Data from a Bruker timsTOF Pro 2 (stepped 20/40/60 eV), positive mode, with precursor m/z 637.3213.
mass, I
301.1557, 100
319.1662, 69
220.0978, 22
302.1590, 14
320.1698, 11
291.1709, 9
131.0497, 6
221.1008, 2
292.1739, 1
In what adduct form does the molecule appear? [2M+H]+. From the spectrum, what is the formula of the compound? C17H22N2O4. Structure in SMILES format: CC(C)C1C(=O)NCCN1C(=O)CCc1ccc(C(=O)O)cc1.
